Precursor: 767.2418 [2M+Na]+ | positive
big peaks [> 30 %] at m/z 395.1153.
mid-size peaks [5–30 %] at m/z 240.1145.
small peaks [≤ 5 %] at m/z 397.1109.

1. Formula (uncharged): C18H20N4O3S
2. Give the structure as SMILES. CCCC(=O)N1CSCC1C(=O)Nc1ccc(Oc2ncccn2)cc1
3. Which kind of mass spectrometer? Bruker timsTOF Pro 2
4. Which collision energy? 60 eV
5. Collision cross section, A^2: 271.9
